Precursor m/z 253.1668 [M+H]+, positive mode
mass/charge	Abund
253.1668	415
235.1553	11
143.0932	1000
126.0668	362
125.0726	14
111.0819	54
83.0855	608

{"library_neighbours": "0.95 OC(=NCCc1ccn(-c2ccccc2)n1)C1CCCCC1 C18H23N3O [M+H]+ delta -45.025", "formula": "C12H20N4O2", "smiles": "O=C(NCCCc1n[nH]c(=O)[nH]1)C1CCCCC1", "name": "N-[3-(5-oxo-2,5-dihydro-1H-1,2,4-triazol-3-yl)propyl]cyclohexanecarboxamide", "instrument": "Bruker timsTOF Pro 2", "collision_energy": "20 eV", "ccs": "164.5"}
